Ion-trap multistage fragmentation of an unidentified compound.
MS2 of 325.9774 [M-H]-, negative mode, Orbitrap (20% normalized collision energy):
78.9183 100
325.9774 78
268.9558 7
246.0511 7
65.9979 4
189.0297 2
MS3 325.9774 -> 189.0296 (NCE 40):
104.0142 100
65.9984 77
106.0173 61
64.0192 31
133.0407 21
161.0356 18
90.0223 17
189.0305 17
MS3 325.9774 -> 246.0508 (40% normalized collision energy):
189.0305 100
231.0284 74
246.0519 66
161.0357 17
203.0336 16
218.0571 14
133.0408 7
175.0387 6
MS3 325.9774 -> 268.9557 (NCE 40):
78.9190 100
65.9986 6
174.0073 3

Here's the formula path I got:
C11H9BrN3O4- -(BrH)-> C11H8N3O4-
C11H9BrN3O4- -(C2H3NO)-> C9H6BrN2O3-
Formula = C11H10BrN3O4
Name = 5-bromo-N-(1,3-dimethyl-2,6-dioxo-1,2,3,6-tetrahydro-4-pyrimidinyl)-2-furamide
Smiles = Cn1c(NC(=O)c2ccc(Br)o2)cc(=O)n(C)c1=O
